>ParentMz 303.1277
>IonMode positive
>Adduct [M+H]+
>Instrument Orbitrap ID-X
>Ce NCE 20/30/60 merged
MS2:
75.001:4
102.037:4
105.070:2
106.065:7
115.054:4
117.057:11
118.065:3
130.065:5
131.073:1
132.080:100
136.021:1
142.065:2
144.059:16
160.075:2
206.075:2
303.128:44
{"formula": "C15H18N4OS", "smiles": "CCCc1nsc(NC2CCc3ccccc3NC2=O)n1"}
